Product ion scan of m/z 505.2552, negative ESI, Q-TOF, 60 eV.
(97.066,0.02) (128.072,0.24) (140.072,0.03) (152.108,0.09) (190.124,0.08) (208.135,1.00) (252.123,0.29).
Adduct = [2M-H]-
Formula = C13H19NO4
Smiles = C1(C(=O)O)CCCN(C(=O)C2CC3CCC2O3)C1
